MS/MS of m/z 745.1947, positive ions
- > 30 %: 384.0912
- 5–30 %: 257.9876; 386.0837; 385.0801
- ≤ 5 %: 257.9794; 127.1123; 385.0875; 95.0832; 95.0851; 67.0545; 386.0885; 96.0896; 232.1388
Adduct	[2M+Na]+
Neutral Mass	361.1018
Formula	C15H23NO5S2
Fragments	384.0912 C15H23NNaO5S2+; 127.1123 C8H15O+
Smiles	COC1C(C)C(NS(=O)(=O)c2ccccc2S(C)(=O)=O)C1(C)C
Instrument	Bruker timsTOF Pro 2
Collision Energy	60 eV
Ccs	266.4
